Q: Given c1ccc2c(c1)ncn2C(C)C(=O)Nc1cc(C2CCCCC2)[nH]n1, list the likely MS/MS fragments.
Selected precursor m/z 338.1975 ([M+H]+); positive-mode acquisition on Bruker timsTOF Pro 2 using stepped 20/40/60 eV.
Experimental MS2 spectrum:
major, over 30%: m/z 119.0607 [C7H7N2+], 192.1502 [C11H18N3+], 220.1450 [C12H18N3O+], 338.1983 [C19H24N5O+]
moderate, 5 to 30%: m/z 110.0716 [C5H8N3+], 120.0581, 138.0666 [C6H8N3O+], 145.0763 [C9H9N2+], 166.1341 [C9H16N3+], 173.0710 [C10H9N2O+], 202.1342 [C12H16N3+]
minor, up to 5%: m/z 83.0856 [C6H11+], 84.0557 [C3H6N3+], 92.0498 [C6H6N+], 148.0865 [C8H10N3+]
CCS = 190.6
